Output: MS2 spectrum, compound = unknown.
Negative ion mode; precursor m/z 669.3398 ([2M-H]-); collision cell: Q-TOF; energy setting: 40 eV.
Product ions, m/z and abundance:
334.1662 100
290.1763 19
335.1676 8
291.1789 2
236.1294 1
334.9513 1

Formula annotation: C18H25NO5. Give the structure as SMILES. C(CC)Oc1cc(C(=O)N2CCC(C(=O)O)C2)ccc1OCCC.
